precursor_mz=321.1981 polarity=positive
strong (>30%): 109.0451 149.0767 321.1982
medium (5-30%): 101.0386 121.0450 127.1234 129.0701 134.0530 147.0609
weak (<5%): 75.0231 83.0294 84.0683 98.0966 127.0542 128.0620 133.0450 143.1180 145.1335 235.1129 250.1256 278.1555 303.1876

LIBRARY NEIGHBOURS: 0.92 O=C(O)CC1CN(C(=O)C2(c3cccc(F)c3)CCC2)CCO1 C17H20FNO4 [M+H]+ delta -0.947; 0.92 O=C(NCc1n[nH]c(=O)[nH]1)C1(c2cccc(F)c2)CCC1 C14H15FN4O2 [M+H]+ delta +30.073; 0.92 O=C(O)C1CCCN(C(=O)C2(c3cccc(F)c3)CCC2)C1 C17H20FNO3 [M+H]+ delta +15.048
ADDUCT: [M+H]+
FORMULA: C18H25FN2O2
FRAGMENTS: 149.0767 C10H10F+; 121.0450 C8H6F+; 109.0451 C7H6F+
RDBE: 7
SMILES: c1cc(F)cc(C2(C(=O)N3CCN(CC(C)O)CC3)CCC2)c1
INSTRUMENT: Bruker timsTOF Pro 2
COLLISION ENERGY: 20/40/60 eV combined
CCS: 176.2
